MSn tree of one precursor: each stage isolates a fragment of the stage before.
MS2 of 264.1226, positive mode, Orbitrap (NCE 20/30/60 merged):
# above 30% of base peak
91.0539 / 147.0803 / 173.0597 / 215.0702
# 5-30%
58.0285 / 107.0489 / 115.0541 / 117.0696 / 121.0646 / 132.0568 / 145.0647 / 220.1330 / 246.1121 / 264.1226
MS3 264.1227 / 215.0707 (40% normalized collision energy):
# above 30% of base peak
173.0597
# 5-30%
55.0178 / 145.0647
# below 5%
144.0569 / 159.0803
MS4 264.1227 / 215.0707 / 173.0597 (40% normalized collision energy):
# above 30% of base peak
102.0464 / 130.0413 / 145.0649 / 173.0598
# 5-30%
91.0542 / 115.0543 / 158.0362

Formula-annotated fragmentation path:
C14H18NO4+, minus CH7NO gives C13H11O3+, minus C2H2O gives C11H9O2+
Which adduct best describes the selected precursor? [M+H]+
So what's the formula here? C14H17NO4
Tentative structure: C1CC(C(=O)O)C(c2ccc(OC)cc2)N(C)C1=O
